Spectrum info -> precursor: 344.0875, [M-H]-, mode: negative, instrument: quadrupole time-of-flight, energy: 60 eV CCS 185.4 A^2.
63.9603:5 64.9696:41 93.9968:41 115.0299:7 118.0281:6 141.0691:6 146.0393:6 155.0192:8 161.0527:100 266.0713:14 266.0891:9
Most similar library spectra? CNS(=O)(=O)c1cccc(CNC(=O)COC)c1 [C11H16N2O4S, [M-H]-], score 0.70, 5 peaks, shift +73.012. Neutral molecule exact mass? 345.0947. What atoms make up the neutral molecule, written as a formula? C17H16FN3O2S. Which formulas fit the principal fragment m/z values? 161.0527 C9H6FN2-; 155.0192 C7H7O2S-; 93.9968 CH4NO2S-; 64.9696 HO2S-. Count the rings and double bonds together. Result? 11. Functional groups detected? sulfonamide, benzene ring, pyridine, aryl fluoride. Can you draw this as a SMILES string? CNS(=O)(=O)c1cccc(CNc2ccnc3c(F)cccc23)c1.
